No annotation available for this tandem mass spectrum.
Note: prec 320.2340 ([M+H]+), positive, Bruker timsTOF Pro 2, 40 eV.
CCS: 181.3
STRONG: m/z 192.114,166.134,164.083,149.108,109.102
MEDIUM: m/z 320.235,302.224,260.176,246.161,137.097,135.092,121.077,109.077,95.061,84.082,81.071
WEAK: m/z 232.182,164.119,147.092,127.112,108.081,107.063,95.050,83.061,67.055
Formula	C18H29N3O2
Name	4-(1-methyl-1H-pyrazol-5-yl)-1-[2-(propan-2-yl)oxane-3-carbonyl]piperidine
Smiles	CC(C)C1OCCCC1C(=O)N1CCC(c2ccnn2C)CC1
